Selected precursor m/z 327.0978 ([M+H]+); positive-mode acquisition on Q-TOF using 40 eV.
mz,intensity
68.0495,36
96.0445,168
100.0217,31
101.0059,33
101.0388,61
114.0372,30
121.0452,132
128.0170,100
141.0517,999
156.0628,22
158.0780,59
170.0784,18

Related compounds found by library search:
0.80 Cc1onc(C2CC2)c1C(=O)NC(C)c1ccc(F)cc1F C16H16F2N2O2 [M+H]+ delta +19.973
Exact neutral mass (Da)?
326.0901
Best-fit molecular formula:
C15H16F2N2O2S
Main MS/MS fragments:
158.0780 C8H10F2N+; 141.0517 C8H7F2+; 128.0170 C5H6NOS+; 121.0452 C8H6F+; 101.0388 C8H5+; 101.0059 C4H5OS+; 96.0445 C5H6NO+; 68.0495 C4H6N+
m/z 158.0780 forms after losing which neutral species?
C7H7NO2S
Annotation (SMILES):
Cc1cc(CSCC(=O)NCCc2c(F)cccc2F)on1
